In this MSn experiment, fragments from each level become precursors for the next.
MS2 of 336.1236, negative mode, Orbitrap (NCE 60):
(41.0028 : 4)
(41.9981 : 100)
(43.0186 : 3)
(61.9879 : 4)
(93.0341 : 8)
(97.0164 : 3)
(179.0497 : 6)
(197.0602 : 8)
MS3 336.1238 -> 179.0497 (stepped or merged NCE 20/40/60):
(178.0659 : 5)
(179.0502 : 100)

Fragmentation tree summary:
C20H18NO4- -(C7H11NO3)-> C13H7O-
Question: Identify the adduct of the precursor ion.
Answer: [M-H]-
Question: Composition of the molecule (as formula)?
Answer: C20H19NO4
Question: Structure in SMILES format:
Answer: O=C(O)c1ccccc1-c1ccccc1C(=O)NC1CC2CCC1O2
